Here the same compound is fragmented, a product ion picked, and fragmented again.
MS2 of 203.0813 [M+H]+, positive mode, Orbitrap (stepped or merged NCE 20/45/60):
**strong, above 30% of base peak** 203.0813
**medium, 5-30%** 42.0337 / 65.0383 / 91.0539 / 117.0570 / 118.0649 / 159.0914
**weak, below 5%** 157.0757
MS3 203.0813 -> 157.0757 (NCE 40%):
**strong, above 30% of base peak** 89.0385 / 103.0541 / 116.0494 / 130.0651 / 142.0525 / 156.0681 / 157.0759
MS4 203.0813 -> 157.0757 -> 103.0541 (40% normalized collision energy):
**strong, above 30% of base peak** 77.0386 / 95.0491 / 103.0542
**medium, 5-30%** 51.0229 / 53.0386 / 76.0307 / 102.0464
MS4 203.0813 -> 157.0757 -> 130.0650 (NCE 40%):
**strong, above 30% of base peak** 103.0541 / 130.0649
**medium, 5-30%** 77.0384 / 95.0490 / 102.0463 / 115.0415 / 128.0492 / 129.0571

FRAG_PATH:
C11H11N2O2+ -(CH2O2)-> C10H9N2+ -(C2H2N2)-> C8H7+
C11H11N2O2+ -(CH2O2)-> C10H9N2+ -(CHN)-> C9H8N+
Which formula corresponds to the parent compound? C11H10N2O2. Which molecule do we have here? 3-(3-methyl-1H-pyrazol-1-yl)benzoic acid. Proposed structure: Cc1ccn(-c2cccc(C(=O)O)c2)n1.
